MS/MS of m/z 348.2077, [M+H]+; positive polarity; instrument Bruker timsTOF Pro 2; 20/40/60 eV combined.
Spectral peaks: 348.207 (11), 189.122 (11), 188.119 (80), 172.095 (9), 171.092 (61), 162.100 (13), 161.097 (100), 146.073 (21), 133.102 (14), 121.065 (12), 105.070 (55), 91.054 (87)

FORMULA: C22H25N3O
SMILES: Cc1cccc2c1OCCCC2NCc1nccn1Cc1ccccc1
